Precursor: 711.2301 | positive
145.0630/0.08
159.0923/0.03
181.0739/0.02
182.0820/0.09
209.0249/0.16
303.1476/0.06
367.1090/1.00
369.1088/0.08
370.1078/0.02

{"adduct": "[2M+Na]+", "neutral_mass": "344.1195", "formula": "C18H20N2O3S", "smiles": "c1c(N(CC)S(=O)(=O)Cc2cccc(OC)c2)ccc2[nH]ccc12", "instrument": "Bruker timsTOF Pro 2", "collision_energy": "40 eV", "ccs": "245.6"}
